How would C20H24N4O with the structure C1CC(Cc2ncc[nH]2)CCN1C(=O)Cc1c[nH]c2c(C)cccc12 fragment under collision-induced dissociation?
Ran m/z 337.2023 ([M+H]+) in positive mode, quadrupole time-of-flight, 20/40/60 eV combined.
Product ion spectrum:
- +++ 30-100%: 144.0817 [C10H10N+], 337.2031 [C20H25N4O+], 166.1349 [C9H16N3+], 149.1082 [C9H13N2+]
- ++ 5-30%: 172.0764 [C11H10NO+]
Collision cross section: 174.5
